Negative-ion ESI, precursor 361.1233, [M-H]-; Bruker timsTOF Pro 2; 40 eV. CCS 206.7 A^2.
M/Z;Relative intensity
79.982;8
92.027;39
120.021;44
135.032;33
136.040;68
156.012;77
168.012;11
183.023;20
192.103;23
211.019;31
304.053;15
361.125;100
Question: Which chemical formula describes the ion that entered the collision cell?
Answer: C18H21N2O4S-
Question: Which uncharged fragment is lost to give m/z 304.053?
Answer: C4H9
Question: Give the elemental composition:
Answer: C18H22N2O4S
Question: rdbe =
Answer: 9
Question: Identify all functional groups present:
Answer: amide, sulfonamide, benzene ring
Question: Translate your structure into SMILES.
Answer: CC(C)COc1ccc(C(=O)NCc2ccc(S(N)(=O)=O)cc2)cc1
Question: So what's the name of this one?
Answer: 4-(2-methylpropoxy)-N-[(4-sulfamoylphenyl)methyl]benzamide
